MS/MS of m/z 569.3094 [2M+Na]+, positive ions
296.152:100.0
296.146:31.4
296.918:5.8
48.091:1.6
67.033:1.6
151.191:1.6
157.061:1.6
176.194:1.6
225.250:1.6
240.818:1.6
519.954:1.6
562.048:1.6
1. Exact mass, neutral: 273.1590
2. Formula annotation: C14H19N5O
3. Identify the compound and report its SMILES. Cc1cnc(NC2CCC(Cc3nnc(C)o3)C2)nc1
4. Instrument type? Bruker timsTOF Pro 2
5. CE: 20 eV
6. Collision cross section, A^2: 226.2
